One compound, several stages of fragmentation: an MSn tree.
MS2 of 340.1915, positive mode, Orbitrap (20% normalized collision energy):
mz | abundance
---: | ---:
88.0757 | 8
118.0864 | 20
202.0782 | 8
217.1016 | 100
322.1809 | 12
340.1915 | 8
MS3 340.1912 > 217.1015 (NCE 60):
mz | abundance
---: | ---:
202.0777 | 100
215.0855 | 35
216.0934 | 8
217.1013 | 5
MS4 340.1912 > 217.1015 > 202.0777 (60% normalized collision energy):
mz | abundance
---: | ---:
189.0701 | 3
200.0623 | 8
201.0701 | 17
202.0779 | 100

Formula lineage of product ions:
C21H26NO3+ -(C4H13NO3)-> C17H13+ -(CH3)-> C16H10+
Q: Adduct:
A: [M+H]+
Q: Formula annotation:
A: C21H25NO3
Q: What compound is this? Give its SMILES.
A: OCCN(CC#CCC(O)(c1ccccc1)c1ccccc1)CCO
Q: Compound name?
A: 5-[bis(2-hydroxyethyl)amino]-1,1-diphenylpent-3-yn-1-ol
